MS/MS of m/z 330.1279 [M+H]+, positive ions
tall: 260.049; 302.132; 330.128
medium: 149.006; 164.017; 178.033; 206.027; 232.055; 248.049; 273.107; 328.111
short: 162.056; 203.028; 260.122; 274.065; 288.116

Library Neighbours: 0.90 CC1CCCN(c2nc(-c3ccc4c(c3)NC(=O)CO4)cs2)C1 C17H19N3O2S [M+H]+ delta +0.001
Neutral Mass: 329.1198
Candidate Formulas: C17H19N3O2S (+2.5 ppm), C9H24ClN7S2 (-5.1 ppm), C12H17F2N7S (-8.5 ppm), C9H17F6N3O3 (+9.8 ppm); 56 CHNOPSFCl formulas within 10 ppm
Formula: C17H19N3O2S
Smiles: CC1CCN(c2nc(-c3ccc4c(c3)NC(=O)CO4)cs2)CC1
Instrument: Bruker timsTOF Pro 2
Collision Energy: 40 eV
Ccs: 182.9
